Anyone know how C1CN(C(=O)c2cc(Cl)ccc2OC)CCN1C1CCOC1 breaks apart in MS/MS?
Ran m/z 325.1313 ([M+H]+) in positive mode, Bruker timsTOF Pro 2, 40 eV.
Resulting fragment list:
111.000, int 7;
125.988, int 6;
153.983, int 3;
169.006, int 100
